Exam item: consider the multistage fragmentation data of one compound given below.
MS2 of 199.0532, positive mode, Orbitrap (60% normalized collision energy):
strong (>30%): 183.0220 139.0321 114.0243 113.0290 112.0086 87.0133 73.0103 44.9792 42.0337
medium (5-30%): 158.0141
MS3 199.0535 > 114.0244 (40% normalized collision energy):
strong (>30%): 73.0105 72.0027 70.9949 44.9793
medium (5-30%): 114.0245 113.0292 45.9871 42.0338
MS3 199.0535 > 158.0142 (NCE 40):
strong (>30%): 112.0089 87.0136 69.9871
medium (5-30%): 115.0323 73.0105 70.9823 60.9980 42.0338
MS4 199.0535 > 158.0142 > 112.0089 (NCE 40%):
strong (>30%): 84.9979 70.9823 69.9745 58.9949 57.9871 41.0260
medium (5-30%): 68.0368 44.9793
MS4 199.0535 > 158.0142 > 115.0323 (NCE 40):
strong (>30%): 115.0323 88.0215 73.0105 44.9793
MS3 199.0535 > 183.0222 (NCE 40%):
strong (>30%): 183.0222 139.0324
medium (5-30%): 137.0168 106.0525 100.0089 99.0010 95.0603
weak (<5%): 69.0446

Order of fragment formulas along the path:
C8H11N2O2S+ -(C4H5O2)-> C4H6N2S+
C8H11N2O2S+ -(C3H5)-> C5H6N2O2S+ -(CH2O2)-> C4H4N2S+
C8H11N2O2S+ -(CH4)-> C7H7N2O2S+
1. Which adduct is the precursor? [M+H]+
2. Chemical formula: C8H10N2O2S
3. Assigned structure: Cc1nc(NC2CC2)sc1C(=O)O
